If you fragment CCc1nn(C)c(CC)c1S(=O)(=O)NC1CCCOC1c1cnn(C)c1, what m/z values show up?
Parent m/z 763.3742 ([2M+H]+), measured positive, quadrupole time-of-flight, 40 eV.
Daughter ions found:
83.060(0.05)  139.123(0.06)
164.121(0.10)  165.104(1.00)
182.126(0.04)  185.075(0.06)
382.190(0.77)
CCS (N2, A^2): 269.5
